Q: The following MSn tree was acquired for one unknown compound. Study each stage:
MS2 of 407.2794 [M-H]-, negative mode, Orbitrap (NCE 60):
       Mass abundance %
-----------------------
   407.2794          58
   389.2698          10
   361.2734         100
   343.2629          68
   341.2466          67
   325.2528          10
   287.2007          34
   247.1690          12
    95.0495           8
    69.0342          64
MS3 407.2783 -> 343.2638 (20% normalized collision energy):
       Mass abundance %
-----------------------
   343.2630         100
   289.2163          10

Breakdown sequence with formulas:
C24H39O5- -(CH4O3)-> C23H35O2-
Q: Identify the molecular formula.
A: C24H40O5
Q: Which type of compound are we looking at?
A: Lipids and lipid-like molecules > Steroids and steroid derivatives > Bile acids, alcohols and derivatives
Q: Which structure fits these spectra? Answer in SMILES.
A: CC(CCC(=O)O)C1CCC2C3C(O)CC4CC(O)CCC4(C)C3CC(O)C12C
